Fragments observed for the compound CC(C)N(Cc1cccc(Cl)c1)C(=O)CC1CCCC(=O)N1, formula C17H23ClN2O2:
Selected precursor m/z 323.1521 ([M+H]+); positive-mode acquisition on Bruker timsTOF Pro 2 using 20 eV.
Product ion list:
abundant	184.089 [C10H15ClN+], 323.153 [C17H24ClN2O2+]
less abundant	98.060 [C5H8NO+], 125.016 [C7H6Cl+], 140.071 [C7H10NO2+], 222.069 [C12H13ClNO+], 226.100 [C12H17ClNO+], 281.105 [C14H18ClN2O2+]
